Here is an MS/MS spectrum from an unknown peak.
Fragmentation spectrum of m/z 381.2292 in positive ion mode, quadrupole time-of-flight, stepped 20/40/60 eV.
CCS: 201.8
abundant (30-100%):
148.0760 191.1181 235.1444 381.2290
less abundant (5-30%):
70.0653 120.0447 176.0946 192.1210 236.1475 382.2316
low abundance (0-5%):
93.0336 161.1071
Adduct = [M+H]+
Formula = C22H28N4O2
Name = 3-{4-[3-(5,6-dimethyl-1H-1,3-benzodiazol-1-yl)-2-hydroxypropyl]piperazin-1-yl}phenol
Smiles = Cc1cc2ncn(CC(O)CN3CCN(c4cccc(O)c4)CC3)c2cc1C
